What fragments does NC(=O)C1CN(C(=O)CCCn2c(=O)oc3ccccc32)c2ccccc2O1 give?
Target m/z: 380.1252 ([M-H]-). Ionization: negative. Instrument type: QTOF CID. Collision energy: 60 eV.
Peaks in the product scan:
  peak_mz  Relative     label
-----------------------------
  93.0358         3    C6H5O-
 107.0514         6    C7H7O-
 108.0462         3   C6H6NO-
 118.0317         9   C7H4NO-
 129.0478         5   C8H5N2-
 134.0248       100  C7H4NO2-
 134.0607        35
